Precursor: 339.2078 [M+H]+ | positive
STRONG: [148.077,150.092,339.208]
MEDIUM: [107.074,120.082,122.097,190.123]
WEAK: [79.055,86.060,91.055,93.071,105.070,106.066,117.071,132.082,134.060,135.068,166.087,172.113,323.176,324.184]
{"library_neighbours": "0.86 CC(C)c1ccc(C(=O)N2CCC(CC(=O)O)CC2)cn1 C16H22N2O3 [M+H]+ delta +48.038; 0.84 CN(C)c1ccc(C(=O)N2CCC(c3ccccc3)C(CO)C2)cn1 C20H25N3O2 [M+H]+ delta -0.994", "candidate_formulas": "C20H31ClO2 (-2.2 ppm), C21H26N2O2 (+3.2 ppm), C16H32FO4P (-5.0 ppm); 28 CHNOPSFCl formulas within 10 ppm", "formula": "C21H26N2O2", "fragments": "190.123 C12H16NO+; 150.092 C9H12NO+; 148.077 C9H10NO+; 122.097 C8H12N+; 120.082 C8H10N+", "smiles": "CC(C)c1ccc(C(=O)N2CCC(c3ccccc3)C(CO)C2)cn1", "instrument": "Bruker timsTOF Pro 2", "collision_energy": "40 eV", "ccs": "188.9"}
